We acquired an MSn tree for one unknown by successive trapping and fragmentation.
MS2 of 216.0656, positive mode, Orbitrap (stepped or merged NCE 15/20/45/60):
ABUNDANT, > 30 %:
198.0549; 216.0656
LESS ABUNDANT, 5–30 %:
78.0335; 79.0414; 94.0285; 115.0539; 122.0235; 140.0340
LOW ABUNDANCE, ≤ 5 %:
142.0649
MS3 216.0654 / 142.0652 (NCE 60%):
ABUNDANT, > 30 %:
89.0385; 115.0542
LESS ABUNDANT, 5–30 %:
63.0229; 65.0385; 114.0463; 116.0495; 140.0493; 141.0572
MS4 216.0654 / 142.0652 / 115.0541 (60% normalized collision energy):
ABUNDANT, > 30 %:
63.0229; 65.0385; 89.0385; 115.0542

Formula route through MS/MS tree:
C12H10NO3+, minus C2H2O3 gives C10H8N+, minus CHN gives C9H7+
adduct	[M+H]+
formula	C12H9NO3
smiles	O=C(O)c1ccncc1Oc1ccccc1
